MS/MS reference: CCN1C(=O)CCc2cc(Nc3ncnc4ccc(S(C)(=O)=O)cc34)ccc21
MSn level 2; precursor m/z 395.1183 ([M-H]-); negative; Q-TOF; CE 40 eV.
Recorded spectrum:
Dominant (30-100%):
288.101,315.124 [C19H15N4O-],316.133 [C19H16N4O-],338.084,366.078 [C18H14N4O3S-],395.118 [C20H19N4O3S-]
Intermediate (5-30%):
287.093 [C17H11N4O-],337.076 [C17H13N4O2S-]
